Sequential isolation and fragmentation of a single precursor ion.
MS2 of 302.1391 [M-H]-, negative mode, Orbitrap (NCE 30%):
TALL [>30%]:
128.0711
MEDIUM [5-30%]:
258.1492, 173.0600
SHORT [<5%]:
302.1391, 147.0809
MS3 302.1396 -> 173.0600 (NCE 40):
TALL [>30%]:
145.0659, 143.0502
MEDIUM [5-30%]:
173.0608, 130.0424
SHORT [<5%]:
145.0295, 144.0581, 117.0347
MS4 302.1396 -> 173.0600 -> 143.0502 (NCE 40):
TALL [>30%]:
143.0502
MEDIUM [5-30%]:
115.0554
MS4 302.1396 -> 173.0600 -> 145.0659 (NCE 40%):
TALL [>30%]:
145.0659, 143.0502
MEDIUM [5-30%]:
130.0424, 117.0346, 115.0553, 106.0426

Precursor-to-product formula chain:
C17H20NO4- -(C6H11NO2)-> C11H9O2- -(CH2O)-> C10H7O-
C17H20NO4- -(C6H11NO2)-> C11H9O2- -(CO)-> C10H9O-
formula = C17H21NO4
smiles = O=C(O)C1CCCN(C(=O)C2CCCc3c(O)cccc32)C1
